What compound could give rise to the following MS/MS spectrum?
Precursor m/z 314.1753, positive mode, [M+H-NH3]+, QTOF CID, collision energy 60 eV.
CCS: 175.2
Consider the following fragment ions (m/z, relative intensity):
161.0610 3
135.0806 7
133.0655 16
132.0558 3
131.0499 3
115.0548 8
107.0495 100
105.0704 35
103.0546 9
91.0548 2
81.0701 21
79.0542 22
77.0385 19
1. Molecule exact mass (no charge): 330.1943
2. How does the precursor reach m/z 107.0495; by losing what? C12H17NO2
3. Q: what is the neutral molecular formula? C19H26N2O3
4. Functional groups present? amide, benzene ring
5. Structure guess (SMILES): c1cc(CC(CNC(=O)C2CC=CCC2)C(N)=O)ccc1OCC
